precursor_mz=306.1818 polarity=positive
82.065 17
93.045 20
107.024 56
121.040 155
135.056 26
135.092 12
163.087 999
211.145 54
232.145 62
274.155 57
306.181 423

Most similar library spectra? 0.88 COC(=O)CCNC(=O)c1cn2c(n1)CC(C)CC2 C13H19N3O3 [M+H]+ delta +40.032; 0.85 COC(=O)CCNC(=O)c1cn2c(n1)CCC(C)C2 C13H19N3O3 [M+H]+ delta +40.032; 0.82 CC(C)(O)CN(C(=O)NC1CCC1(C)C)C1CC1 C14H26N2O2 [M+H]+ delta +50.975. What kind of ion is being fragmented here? [M+H]+. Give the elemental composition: C16H23N3O3. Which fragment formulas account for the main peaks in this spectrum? 232.145 C13H18N3O+; 163.087 C9H11N2O+; 121.040 C6H5N2O+. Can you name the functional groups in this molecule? ester; amide; methoxy; pyrrolidine; imidazole. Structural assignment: C(=O)(c1cn2c(n1)CC(C)CC2)N1CCCC1CC(=O)OC. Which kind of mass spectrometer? Bruker timsTOF Pro 2. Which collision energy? 20/40/60 eV combined. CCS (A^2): 172.8.
